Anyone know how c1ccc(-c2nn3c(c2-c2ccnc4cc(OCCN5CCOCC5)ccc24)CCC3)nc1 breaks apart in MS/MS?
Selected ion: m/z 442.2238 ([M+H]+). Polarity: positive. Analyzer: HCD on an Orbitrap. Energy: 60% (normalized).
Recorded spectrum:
42.0338   2 C2H4N+, 70.0649   13 C4H8N+, 84.0805   5 C5H10N+, 86.0961   2 C5H12N+, 114.0912   100 C6H12NO+
